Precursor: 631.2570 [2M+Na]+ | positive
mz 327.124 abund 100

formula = C15H17FN4O2
instrument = Bruker timsTOF Pro 2
collision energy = 20 eV
ccs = 234.5
